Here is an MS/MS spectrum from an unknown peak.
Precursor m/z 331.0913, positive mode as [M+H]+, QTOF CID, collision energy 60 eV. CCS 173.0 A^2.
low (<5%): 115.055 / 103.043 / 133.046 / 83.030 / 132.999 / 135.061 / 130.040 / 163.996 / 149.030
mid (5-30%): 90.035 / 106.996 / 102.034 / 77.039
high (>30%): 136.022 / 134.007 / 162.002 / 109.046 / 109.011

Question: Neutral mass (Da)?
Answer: 330.0838
Question: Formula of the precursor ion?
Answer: C17H16FN2O2S+
Question: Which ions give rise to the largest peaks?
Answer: 133.046 C9H6F+, 109.046 C7H6F+
Question: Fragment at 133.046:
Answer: C9H6F+
Question: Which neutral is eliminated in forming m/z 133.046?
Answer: C8H10N2O2S
Question: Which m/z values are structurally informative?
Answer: 109.046 = fluorobenzyl
Question: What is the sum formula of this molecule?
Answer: C17H15FN2O2S
Question: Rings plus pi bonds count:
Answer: 11
Question: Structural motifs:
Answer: amide, alcohol, benzene ring, aryl fluoride
Question: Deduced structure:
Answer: O=C(NC(CO)Cc1ccc(F)cc1)c1snc2ccccc12
